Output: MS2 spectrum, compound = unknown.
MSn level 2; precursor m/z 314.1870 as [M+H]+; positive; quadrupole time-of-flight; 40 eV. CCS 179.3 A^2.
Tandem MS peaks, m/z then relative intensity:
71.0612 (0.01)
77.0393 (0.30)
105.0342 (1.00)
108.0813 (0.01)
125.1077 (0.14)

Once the [M+H]+ adduct is accounted for, M = 314.1870 - 1.0073 = 313.1797 Da.
Mass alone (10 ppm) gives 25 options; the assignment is C18H23N3O2, error +2.2 ppm, RDBE 9.
Main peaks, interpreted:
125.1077 C7H13N2+, loss of C11H11NO2
105.0342 C7H5O+, loss of C11H19N3O; benzoyl
77.0393 C6H5+, loss of C12H19N3O2; phenyl
Likely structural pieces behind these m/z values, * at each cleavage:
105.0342 *C(=O)c1ccccc1
77.0393 *c1ccccc1
The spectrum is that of N-[3-(3-cyclohexyl-1,2,4-oxadiazol-5-yl)propyl]benzamide, C18H23N3O2, SMILES c1ccc(C(=O)NCCCc2nc(C3CCCCC3)no2)cc1.
